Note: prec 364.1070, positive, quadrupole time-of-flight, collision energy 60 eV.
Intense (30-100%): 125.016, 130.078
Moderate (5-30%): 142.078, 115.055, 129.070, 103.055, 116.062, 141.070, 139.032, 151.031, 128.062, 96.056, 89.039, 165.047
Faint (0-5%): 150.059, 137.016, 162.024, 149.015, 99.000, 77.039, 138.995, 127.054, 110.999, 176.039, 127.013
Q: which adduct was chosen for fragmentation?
[M+H]+
Predicted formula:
C17H18ClN3O4
Substructure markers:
125.016 = chlorobenzyl
Structure, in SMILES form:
C1(C(=O)Nc2ccn(CC(=O)O)n2)(c2ccccc2Cl)CCOCC1
